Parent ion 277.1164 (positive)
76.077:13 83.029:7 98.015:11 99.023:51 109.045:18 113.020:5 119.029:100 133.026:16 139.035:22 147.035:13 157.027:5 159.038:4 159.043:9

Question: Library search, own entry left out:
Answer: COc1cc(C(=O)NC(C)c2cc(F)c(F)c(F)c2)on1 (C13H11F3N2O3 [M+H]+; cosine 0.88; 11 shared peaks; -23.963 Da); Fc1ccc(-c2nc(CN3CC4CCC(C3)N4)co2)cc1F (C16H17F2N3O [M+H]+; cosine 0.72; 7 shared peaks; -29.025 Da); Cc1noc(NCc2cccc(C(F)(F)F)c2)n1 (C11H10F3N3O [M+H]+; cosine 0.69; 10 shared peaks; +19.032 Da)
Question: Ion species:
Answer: [M+H]+
Question: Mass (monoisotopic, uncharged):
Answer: 276.1086
Question: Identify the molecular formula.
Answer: C12H15F3N2O2
Question: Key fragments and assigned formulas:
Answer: 157.027 C8H4F3+, 139.035 C8H5F2+, 133.026 C6H4F3+, 119.029 C8H4F+, 109.045 C7H6F+, 76.077 C3H10NO+
Question: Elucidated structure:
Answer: O=C(NCCCO)NCCc1cc(F)c(F)c(F)c1
Question: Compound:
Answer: 3-(3-hydroxypropyl)-1-[2-(3,4,5-trifluorophenyl)ethyl]urea
Question: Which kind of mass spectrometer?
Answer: Bruker timsTOF Pro 2
Question: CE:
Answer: 60 eV
Question: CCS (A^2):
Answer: 154.1
